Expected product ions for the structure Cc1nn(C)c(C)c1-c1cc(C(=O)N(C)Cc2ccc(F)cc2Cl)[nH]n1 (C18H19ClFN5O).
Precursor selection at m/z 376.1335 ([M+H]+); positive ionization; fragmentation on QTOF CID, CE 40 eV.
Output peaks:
203.093 100 C10H11N4O+
147.093 27
143.007 11 C7H5ClF+
175.088 8
132.069 8
148.091 4
106.066 3
131.061 3
146.085 2
